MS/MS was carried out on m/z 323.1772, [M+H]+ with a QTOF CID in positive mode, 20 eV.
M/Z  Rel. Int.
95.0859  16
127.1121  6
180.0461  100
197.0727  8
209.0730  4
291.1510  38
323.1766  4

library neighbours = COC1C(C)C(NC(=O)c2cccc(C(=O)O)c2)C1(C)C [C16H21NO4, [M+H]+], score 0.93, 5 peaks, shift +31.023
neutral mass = 322.1693
candidate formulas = C10H23FN8OS (-0.1 ppm), C19H27ClO2 (-0.1 ppm), C17H23FN2O3 (+2.0 ppm), C10H20F2N8O2 (+6.8 ppm), C14H24F6O (-10.0 ppm); 28 CHNOPSFCl formulas within 10 ppm
formula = C17H23FN2O3
fragments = 291.1510 C16H20FN2O2+, 197.0727 C9H10FN2O2+, 180.0461 C9H7FNO2+, 127.1121 C8H15O+, 95.0859 C7H11+
smiles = c1(F)ccc(C(=O)NC2CC(C)(OC)C2(C)C)cc1NC(C)=O
